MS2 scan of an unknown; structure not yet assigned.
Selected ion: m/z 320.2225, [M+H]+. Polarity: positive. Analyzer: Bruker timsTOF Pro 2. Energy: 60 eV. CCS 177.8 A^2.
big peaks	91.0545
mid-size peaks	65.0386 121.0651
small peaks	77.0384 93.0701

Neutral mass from [M+H]+: 320.2225 - 1.0073 = 319.2152 Da.
formula_candidates=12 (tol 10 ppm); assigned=C19H29NO3; error=+1.5 ppm; rdbe=6
Assigned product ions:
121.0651 C8H9O+, loss of C11H21NO2
93.0701 C7H9+, loss of C12H21NO3
91.0545 C7H7+, loss of C12H23NO3; benzyl/tropylium
65.0386 C5H5+, loss of C14H25NO3
Spectrum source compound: COc1ccccc1CN(C)C(=O)CC1CCOC(C(C)C)C1, C19H29NO3.
